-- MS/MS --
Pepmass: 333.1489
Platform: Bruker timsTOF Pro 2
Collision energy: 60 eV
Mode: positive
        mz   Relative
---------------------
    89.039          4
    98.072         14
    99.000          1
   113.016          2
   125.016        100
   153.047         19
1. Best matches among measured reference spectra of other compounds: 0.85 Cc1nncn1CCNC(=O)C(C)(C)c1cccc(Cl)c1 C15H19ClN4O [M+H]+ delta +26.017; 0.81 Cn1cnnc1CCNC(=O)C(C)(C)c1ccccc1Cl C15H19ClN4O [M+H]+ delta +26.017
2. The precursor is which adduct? [M+H]+
3. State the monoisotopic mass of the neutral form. 332.1404
4. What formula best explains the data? C17H21ClN4O
5. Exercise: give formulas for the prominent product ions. 153.047 C9H10Cl+, 125.016 C7H6Cl+, 98.072 C4H8N3+
6. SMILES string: Cc1nc(C)n(C2CN(C(=O)C(C)(C)c3cccc(Cl)c3)C2)n1
